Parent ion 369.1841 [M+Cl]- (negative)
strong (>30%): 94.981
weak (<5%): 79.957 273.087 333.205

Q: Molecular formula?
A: C20H30O4
Q: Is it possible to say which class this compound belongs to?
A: Organoheterocyclic compounds > Naphthofurans
Q: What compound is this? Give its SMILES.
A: C1CC(C)(C)C2CCC3C(C)C4=CC(=O)OC4(O)CC3C2(C)C1O
Q: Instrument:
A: Orbitrap ID-X
Q: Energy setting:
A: 30% (normalized)
